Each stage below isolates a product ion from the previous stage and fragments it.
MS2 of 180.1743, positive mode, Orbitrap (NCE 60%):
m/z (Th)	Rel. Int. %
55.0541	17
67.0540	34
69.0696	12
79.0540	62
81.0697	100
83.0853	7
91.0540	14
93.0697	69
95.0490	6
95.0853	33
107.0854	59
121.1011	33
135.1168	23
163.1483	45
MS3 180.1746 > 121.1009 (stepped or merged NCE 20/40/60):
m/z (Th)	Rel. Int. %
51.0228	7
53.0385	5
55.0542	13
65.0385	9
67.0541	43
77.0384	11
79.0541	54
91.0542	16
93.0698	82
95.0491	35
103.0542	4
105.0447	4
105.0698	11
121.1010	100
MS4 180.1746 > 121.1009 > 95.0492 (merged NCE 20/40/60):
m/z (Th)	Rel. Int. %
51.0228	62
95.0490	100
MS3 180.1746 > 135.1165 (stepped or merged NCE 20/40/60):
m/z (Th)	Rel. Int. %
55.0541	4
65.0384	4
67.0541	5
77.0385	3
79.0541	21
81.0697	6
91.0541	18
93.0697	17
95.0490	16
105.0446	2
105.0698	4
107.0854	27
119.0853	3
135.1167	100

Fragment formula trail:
C12H22N+ -(C3H9N)-> C9H13+
C12H22N+ -(C2H7N)-> C10H15+
Question: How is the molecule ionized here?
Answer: [M+H]+
Question: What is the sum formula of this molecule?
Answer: C12H21N
Question: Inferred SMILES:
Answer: CC(N)C12CC3CC(CC(C3)C1)C2
Question: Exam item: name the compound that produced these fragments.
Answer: rimantadine
